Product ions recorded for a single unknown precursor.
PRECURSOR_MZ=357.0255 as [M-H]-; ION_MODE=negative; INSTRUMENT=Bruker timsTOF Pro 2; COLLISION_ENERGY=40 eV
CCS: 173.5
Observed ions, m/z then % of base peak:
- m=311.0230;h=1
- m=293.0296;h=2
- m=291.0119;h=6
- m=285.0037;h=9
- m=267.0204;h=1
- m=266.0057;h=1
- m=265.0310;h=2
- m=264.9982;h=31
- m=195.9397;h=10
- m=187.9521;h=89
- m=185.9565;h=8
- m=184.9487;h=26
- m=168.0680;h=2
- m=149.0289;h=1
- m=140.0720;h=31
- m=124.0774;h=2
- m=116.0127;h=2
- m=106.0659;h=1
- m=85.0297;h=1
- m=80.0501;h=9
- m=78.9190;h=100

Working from [M-H]-: M = 357.0255 + 1.0073 = 358.0328 Da.
Allowing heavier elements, C14H16BrFN2O3 fits at -0.2 ppm (RDBE 7).
Fragment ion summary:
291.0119 C13H12BrN2O-, loss of CH3FO2
264.9982 C11H10BrN2O-, loss of C3H5FO2
195.9397 C7H3BrNO-, loss of C7H12FNO2
187.9521 C6H4BrFN-, loss of C8H11NO3
140.0720 C7H10NO2-, loss of C7H5BrFNO
80.0501 C5H6N-, loss of C9H9BrFNO3
78.9190 Br-, loss of C14H15FN2O3; bromide
Spectrum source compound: CC1(C(=O)O)CCCN1CC(=O)Nc1ccc(Br)cc1F, C14H16BrFN2O3.
